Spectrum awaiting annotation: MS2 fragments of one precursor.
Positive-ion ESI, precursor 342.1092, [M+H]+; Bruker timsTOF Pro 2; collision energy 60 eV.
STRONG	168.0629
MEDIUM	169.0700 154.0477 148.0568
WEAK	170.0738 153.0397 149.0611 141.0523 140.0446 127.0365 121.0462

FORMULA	C15H17F2N3O2S
SMILES	CCn1cc(S(=O)(=O)N2CCCc3cc(F)cc(F)c32)nc1C
